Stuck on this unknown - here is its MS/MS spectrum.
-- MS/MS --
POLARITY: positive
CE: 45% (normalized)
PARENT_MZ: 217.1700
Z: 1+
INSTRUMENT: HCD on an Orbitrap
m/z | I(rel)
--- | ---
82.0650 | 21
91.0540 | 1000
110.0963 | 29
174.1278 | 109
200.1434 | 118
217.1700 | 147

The [M+H]+ assignment implies a neutral mass of 217.1700 - 1.0073 = 216.1627 Da.
Q: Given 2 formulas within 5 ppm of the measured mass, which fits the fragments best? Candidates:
C14H20N2 +0.3 ppm, 100%
C11H21FN2O -4.9 ppm, 4%
m/z 174.1278 fits C14H20N2 (as C12H16N+) and rules out C11H21FN2O.
C14H20N2 explains the most fragment signal, so it is taken as the formula (+0.3 ppm, 6 rings plus double bonds).
Main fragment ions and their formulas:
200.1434 C14H18N+, loss of ammonia (H3N)
174.1278 C12H16N+, loss of C2H5N
91.0540 C7H7+, loss of C7H14N2; benzyl/tropylium
So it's NC1CC2CCC(C1)N2Cc1ccccc1, which fits C14H20N2.
